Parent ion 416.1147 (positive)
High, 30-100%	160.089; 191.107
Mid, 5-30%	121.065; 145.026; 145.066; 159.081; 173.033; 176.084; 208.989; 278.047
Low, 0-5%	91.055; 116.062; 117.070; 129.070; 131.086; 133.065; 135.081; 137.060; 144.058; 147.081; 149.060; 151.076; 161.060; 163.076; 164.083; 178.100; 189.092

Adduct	[M+H]+
Candidate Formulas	C14H18FN7O5S (0.0 ppm), C19H19Cl2N7 (-1.1 ppm), C22H14FN5O3 (-1.6 ppm), C19H20F3NO4S (+2.2 ppm), C15H19F5N3O3P (-2.4 ppm); 199 CHNOPSFCl formulas within 10 ppm
Formula	C19H20F3NO4S
Fragments	208.989 C7H4F3O2S+; 191.107 C12H15O2+; 176.084 C11H12O2+; 160.089 C11H12O+; 145.026 C7H4F3+
Rdbe	9
Groups	methoxy, sulfonamide, benzene ring, pyrrolidine, trifluoromethyl
Smiles	COc1ccc(C2CCCN2S(=O)(=O)c2ccc(C(F)(F)F)cc2)cc1OC
Instrument	Bruker timsTOF Pro 2
Collision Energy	40 eV
Ccs	199.0
